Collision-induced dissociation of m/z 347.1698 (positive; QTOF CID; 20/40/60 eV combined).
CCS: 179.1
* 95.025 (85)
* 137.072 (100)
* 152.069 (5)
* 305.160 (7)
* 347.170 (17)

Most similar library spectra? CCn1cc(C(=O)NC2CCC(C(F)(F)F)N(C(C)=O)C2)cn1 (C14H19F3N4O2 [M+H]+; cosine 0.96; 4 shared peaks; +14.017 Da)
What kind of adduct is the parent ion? [M+H]+
Candidate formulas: C11H27ClN4O6 (+1.8 ppm), C15H21F3N4O2 (+2.5 ppm), C10H28ClN6O3P (-6.9 ppm), C12H25F3N4O2S (-7.2 ppm), C18H18N8 (-8.4 ppm); 57 CHNOPSFCl formulas within 10 ppm
Top-ranked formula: C15H21F3N4O2
Which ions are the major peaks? 305.160 C13H20F3N4O+; 152.069 C6H9F3N+
rdbe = 6
Proposed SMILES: CC(=O)N1CC(NC(=O)c2cnn(C(C)C)c2)CCC1C(F)(F)F
Which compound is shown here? N-[1-acetyl-6-(trifluoromethyl)piperidin-3-yl]-1-(propan-2-yl)-1H-pyrazole-4-carboxamide
